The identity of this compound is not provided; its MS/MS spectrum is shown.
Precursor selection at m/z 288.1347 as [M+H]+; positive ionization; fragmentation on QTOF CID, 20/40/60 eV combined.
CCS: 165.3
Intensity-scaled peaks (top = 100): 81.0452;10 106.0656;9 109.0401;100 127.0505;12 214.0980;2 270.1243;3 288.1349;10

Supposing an [M+H]+ ion, M works out to 288.1347 - 1.0073 = 287.1274 Da.
Entry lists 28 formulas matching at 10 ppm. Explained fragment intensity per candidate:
C15H17N3O3 +1.5 ppm, 100%
C12H18FN3O4 -2.5 ppm, 96%
C9H18N7O2P +5.1 ppm, 98%
C8H14FN9O2 +6.9 ppm, 98%
Fragment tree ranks C15H17N3O3 first (+1.5 ppm, RDBE 9).
Major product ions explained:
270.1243 C15H16N3O2+, loss of water (H2O)
109.0401 C5H5N2O+, loss of C10H13NO2
106.0656 C7H8N+, loss of C8H10N2O3
81.0452 C4H5N2+, loss of C11H13NO3
Likely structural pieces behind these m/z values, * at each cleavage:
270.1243 *C(=O)C(C)Cc1ccc(NC(=O)c2c[nH]c(C)n2)cc1
109.0401 *C(=O)c1c[nH]c(C)n1
106.0656 *Cc1ccc(N*)cc1
81.0452 *c1c[nH]c(C)n1
Formula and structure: C15H17N3O3; Cc1nc(C(=O)Nc2ccc(CC(C)C(=O)O)cc2)c[nH]1
